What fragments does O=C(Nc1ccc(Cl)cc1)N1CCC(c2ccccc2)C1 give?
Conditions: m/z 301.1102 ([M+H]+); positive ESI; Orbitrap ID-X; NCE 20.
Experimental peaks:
105.033: 6
131.085: 29
146.096: 2
148.112: 33
174.091: 21
301.110: 100
